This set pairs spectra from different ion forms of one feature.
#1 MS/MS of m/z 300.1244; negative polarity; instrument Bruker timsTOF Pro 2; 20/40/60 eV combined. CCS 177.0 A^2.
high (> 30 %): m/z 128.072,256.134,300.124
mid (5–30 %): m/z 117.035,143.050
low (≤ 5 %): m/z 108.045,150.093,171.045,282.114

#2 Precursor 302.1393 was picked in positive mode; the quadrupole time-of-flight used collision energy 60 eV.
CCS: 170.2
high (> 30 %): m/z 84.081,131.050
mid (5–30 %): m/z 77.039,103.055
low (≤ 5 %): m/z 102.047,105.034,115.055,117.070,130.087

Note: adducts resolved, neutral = 301.1317 from 300.1244 as [M-H]-, 301.1320 from 302.1393 as [M+H]+.
formula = C17H19NO4
fragments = from the [M+H]+ precursor, 131.050 C9H7O+, 103.055 C8H7+, 84.081 C5H10N+, 77.039 C6H5+
smiles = O=C(O)C1CCCCN1C(=O)CCc1cc2ccccc2o1
